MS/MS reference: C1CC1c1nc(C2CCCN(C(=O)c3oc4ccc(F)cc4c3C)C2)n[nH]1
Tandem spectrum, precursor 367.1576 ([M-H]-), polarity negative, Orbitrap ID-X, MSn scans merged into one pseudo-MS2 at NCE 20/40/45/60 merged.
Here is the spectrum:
DOMINANT (above 30% of base peak): [121.0459 [C8H6F-] / 122.0724 [C6H8N3-] / 134.0724 [C7H8N3-] / 189.1146 [C10H13N4-] / 191.1302 [C10H15N4-] / 217.1095 [C11H13N4O-]]
INTERMEDIATE (5-30%): [41.9983 [CNO-] / 101.0397 [C8H5-] / 121.0646 [C6H7N3-] / 146.0598 [C7H6N4-] / 147.0802 [C8H9N3-] / 148.0881 [C8H10N3-] / 149.0406 [C9H6FO-] / 160.0880 [C9H10N3-] / 161.0833 [C8H9N4-] / 367.1575 [C20H20FN4O2-]]
